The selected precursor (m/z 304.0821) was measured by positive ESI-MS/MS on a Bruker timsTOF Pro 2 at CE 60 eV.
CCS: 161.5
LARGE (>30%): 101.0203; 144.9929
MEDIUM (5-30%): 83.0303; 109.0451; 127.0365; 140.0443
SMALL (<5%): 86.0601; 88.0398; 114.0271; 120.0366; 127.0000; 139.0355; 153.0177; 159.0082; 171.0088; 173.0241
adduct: [M+H]+
neutral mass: 303.0741
fragments: 114.0271 C6H4F2+; 109.0451 C7H6F+; 88.0398 C3H6NO2+
diagnostic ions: 109.0451 = fluorobenzyl
formula: C13H15F2NO3S
smiles: CN(CCC(=O)O)C(=O)CCSc1cc(F)ccc1F
